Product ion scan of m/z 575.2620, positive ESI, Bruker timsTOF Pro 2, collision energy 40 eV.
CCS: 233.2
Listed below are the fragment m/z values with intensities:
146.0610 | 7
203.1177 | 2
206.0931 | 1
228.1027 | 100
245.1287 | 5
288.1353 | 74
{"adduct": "[2M+H]+", "formula": "C15H17N3O3", "precursor_ion": "C30H35N6O6+", "smiles": "N(C(=O)C1CCC1)c1ccc(C2CC(=O)NC(=O)N2)cc1"}
